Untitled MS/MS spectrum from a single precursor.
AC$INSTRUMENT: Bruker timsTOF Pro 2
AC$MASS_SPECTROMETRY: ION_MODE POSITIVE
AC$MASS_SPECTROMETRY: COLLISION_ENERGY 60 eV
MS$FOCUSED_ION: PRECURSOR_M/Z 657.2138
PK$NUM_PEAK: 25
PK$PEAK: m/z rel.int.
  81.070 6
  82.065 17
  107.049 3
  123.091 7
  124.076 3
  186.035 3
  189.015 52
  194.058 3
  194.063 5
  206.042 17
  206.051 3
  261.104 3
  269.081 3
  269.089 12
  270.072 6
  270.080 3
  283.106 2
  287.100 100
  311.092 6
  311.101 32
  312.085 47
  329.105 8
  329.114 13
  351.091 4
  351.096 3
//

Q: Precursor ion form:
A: [2M+H]+
Q: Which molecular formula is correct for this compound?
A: C15H15F3N2O3
Q: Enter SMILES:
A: O=C1CC2CCC(CN1)N2C(=O)c1cc(OC(F)F)ccc1F
